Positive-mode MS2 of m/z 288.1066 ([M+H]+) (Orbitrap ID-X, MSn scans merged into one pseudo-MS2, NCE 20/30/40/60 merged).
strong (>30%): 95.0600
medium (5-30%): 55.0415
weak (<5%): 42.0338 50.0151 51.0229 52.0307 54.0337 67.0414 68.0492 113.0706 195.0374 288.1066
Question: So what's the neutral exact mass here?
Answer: 287.0994
Question: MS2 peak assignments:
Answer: 95.0600 C5H7N2+
Question: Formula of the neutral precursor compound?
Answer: C11H12F3N5O
Question: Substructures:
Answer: amide, pyrazole, trifluoromethyl
Question: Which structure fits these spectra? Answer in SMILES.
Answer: Cn1ccc(CNC(=O)c2cc(C(F)(F)F)n(C)n2)n1
